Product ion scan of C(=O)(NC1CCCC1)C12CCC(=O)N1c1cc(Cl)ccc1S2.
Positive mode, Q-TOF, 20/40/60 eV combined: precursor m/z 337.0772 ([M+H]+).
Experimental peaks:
mz | intensity | label
:-: | :-: | :-:
108.0035 | 35 | C6H4S+
114.0920 | 31 | C6H12NO+
142.9723 | 96 | C6H4ClS+
161.0301 | 22 | C9H7NS+
181.9832 | 292 | C8H5ClNS+
195.9987 | 348 | C9H7ClNS+
223.9938 | 1000 | C10H7ClNOS+
337.0778 | 63 | C16H18ClN2O2S+
CCS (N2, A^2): 176.5
